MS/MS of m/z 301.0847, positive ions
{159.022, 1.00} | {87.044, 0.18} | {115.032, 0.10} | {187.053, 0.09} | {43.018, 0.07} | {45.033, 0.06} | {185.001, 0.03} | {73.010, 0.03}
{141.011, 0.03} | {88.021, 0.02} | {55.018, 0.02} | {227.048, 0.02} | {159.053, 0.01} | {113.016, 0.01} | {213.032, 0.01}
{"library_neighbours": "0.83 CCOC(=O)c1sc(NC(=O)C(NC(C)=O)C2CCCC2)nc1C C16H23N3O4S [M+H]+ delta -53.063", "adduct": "[M+H]+", "neutral_mass": "300.0780", "formula": "C12H16N2O5S", "precursor_ion": "C12H17N2O5S+", "smiles": "CCOC(=O)c1sc(NC(=O)CCCC(=O)O)nc1C", "name": "5-{[5-(ethoxycarbonyl)-4-methyl-1,3-thiazol-2-yl]amino}-5-oxopentanoic acid", "instrument": "Orbitrap ID-X", "collision_energy": "NCE 60"}
